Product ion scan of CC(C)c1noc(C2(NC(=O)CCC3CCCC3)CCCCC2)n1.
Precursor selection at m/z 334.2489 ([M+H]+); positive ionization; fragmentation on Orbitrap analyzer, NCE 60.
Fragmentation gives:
55.0540 19 [C4H7+]
69.0696 2 [C5H9+]
79.0539 42 [C6H7+]
81.0695 19 [C6H9+]
97.1008 4 [C7H13+]
98.0960 100 [C6H12N+]
107.0852 11 [C8H11+]
109.0644 4 [C7H9O+]
193.1334 4 [C11H17N2O+]
